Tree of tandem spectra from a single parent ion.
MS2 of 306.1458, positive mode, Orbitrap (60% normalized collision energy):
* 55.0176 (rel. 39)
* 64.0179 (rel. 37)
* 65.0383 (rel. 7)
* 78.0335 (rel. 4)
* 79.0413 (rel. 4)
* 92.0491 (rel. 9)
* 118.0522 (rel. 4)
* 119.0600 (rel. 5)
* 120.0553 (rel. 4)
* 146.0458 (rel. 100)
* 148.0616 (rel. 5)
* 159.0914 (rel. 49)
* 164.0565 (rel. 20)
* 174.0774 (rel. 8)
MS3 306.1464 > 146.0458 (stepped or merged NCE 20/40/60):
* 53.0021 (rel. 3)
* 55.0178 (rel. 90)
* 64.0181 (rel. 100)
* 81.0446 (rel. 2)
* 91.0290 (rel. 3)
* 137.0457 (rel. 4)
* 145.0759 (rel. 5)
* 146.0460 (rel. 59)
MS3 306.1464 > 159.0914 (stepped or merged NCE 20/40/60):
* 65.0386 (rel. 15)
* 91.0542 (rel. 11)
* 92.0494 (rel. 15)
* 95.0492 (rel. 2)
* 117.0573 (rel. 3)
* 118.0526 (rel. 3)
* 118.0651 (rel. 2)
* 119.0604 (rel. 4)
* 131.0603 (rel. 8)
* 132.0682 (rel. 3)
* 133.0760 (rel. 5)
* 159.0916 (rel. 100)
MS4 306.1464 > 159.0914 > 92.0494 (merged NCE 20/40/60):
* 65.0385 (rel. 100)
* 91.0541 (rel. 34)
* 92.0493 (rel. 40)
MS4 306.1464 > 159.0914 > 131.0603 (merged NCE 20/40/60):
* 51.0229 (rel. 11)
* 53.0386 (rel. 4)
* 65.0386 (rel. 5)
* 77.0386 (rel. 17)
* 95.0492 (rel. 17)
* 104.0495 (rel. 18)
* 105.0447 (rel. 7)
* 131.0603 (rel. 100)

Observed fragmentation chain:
C16H16N7+ -(C10H12N2)-> C6H4N5+
C16H16N7+ -(C6H5N5)-> C10H11N2+ -(C2H4)-> C8H7N2+
Precursor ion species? [M+H]+. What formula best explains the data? C16H15N7. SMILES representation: c1cc2nncn2nc1N1CC(n2c(C)nc3ccccc32)C1.
